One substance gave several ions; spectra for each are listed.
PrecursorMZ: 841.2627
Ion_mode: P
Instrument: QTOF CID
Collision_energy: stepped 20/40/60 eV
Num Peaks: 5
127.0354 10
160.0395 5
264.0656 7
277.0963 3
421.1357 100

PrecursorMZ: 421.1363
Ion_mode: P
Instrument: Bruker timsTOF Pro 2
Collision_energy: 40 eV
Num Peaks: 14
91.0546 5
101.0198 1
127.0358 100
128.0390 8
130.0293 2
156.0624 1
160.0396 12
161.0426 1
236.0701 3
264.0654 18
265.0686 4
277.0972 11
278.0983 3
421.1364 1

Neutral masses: 420.1277 from 841.2627 as [2M+H]+, 420.1290 from 421.1363 as [M+H]+.
{"formula": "C24H18F2N2O3", "fragments": "from the [M+H]+ precursor, 277.0972 C17H13N2O2+, 264.0654 C16H10NO3+, 160.0396 C9H6NO2+, 127.0358 C7H5F2+, 91.0546 C7H7+", "smiles": "CN(Cc1ccc(F)c(F)c1)C(=O)c1ccc(CN2C(=O)c3ccccc3C2=O)cc1", "name": "N-[(3,4-difluorophenyl)methyl]-4-[(1,3-dioxo-2,3-dihydro-1H-isoindol-2-yl)methyl]-N-methylbenzamide"}
